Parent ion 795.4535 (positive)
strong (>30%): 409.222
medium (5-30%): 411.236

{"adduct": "[2M+Na]+", "formula": "C21H30N4O3", "instrument": "Bruker timsTOF Pro 2", "collision_energy": "20 eV", "ccs": "281.4"}
